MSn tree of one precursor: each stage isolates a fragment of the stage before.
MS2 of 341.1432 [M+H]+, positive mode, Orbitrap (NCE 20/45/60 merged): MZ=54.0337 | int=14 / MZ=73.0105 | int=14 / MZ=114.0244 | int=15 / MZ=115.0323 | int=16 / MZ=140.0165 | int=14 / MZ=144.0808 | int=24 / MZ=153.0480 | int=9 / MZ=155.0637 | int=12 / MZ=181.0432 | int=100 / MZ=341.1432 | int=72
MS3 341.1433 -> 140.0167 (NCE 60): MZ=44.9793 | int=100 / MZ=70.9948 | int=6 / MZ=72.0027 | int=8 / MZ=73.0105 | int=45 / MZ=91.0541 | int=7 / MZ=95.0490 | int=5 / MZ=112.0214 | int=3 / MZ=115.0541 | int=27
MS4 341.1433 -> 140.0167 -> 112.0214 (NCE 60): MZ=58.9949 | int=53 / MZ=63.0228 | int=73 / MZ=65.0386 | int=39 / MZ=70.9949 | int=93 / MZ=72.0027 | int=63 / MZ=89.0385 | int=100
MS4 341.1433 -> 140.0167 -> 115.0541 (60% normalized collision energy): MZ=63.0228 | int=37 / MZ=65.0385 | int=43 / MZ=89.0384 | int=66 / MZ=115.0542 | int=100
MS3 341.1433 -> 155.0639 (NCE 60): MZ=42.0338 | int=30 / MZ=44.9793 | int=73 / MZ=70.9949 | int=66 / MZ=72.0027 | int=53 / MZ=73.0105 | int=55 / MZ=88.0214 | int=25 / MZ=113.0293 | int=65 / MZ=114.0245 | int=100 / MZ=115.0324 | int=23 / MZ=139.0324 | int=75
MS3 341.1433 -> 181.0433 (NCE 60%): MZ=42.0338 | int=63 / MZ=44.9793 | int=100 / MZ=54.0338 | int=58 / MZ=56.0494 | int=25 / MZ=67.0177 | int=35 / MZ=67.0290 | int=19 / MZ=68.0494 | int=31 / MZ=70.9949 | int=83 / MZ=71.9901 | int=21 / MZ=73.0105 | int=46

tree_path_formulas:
C18H21N4OS+ -(C12H15N3)-> C6H6NOS+ -(CO)-> C5H6NS+
C18H21N4OS+ -(C11H10N2O)-> C7H11N2S+
C18H21N4OS+ -(C10H12N2)-> C8H9N2OS+
FORMULA: C18H20N4OS
SMILES: c1cccc2c(CCNC(=O)c3sc(NC4CC4)nc3C)c[nH]c12
